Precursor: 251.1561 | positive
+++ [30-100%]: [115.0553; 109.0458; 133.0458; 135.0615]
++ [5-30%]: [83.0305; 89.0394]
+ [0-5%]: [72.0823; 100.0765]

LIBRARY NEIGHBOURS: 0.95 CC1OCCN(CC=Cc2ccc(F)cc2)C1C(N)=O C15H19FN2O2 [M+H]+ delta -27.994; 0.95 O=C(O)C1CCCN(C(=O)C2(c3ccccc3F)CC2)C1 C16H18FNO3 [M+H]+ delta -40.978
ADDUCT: [M+H]+
FORMULA: C14H19FN2O
DIAGNOSTIC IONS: 109.0458 = fluorobenzyl
RDBE: 6
SMILES: CC(C)(CNC1CCc2ccc(F)cc21)C(N)=O
INSTRUMENT: Bruker timsTOF Pro 2
COLLISION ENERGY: 60 eV
